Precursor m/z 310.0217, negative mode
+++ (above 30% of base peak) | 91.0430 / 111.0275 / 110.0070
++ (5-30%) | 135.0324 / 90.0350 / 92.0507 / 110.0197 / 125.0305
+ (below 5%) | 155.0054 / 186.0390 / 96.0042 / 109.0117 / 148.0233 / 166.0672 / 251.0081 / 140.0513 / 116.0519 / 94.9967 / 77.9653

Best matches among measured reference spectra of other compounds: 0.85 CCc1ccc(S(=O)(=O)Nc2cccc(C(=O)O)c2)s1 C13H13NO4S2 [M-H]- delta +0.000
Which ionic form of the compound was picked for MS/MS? [M-H]-
Possible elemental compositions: C13H13NO4S2 (+1.2 ppm), C6H10F4N3O5P (-1.4 ppm), C7H16Cl2FN3O3S (+5.2 ppm); 68 CHNOPSFCl formulas within 10 ppm
So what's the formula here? C13H13NO4S2
Formula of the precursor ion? C13H12NO4S2-
Which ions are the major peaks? 111.0275 C6H7S-; 110.0070 C5H4NS-; 92.0507 C6H6N-; 91.0430 C6H5N-; 90.0350 C6H4N-
What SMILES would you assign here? CCc1ccc(S(=O)(=O)Nc2ccc(C(=O)O)cc2)s1
MS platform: Bruker timsTOF Pro 2
CE: 60 eV
Collision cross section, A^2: 169.4
